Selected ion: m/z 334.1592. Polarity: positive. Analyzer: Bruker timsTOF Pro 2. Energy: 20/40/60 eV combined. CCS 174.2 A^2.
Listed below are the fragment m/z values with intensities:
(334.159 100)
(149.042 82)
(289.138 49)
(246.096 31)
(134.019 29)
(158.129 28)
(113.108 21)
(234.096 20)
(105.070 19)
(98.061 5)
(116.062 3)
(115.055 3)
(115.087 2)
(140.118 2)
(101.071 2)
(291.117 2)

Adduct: [M+H]+
Neutral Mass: 333.1511
Precursor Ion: C17H24N3O2S+
Fragments: 289.138 C16H21N2OS+; 246.096 C14H16NOS+; 149.042 C9H9S+
Neutral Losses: CH3NO (formamide (or NH3 + CO)) to 289.138
Formula: C17H23N3O2S
Rdbe: 8
Groups: amide, tertiary amine, thioether, benzene ring
Smiles: Cc1ccc2c(c1)SC(C(=O)N1CCCN(CC(N)=O)CC1)C2
Name: 2-[4-(6-methyl-2,3-dihydro-1-benzothiophene-2-carbonyl)-1,4-diazepan-1-yl]acetamide
